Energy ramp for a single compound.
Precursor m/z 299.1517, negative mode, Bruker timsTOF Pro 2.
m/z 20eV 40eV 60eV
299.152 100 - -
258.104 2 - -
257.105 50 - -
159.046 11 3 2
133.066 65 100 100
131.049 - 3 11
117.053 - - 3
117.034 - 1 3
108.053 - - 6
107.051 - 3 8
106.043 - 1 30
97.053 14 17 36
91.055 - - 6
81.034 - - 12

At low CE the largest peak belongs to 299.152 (C16H19N4O2-); by high CE, 133.066 (C9H9O-) is largest.
{"adduct": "[M-H]-", "fragments": "257.105 C13H13N4O2-; 159.046 C10H7O2-; 133.066 C9H9O-; 131.049 C9H7O-; 106.043 C5H4N3-; 97.053 C3H5N4-; 81.034 C5H5O-", "formula": "C16H20N4O2", "name": "N-{[4-(propan-2-yl)-4H-1,2,4-triazol-3-yl]methyl}-3,4-dihydro-2H-1-benzopyran-4-carboxamide", "smiles": "CC(C)n1cnnc1CNC(=O)C1CCOc2ccccc21"}
